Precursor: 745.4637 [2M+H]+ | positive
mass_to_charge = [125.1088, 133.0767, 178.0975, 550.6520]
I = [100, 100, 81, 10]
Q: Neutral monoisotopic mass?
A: 372.2274
Q: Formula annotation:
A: C19H28N6O2
Q: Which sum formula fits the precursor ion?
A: C38H57N12O4+
Q: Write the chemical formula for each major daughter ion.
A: 178.0975 C9H12N3O+; 133.0767 C8H9N2+; 125.1088 C7H13N2+
Q: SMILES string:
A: CC(NC(=O)N1CCCC1c1cnn(C)c1)c1nc(C2CCCCC2)no1
Q: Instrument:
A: Bruker timsTOF Pro 2
Q: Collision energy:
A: 60 eV
Q: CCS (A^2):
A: 261.2
